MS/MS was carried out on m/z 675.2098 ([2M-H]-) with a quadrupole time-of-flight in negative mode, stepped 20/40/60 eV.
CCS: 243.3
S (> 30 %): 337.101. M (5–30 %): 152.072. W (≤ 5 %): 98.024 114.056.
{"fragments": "337.101 C16H15F2N2O4-; 152.072 C8H10NO2-; 114.056 C5H8NO2-", "formula": "C16H16F2N2O4", "smiles": "O=C(O)C1CCN(C(=O)C2CC(=O)N(c3ccc(F)cc3F)C2)C1"}
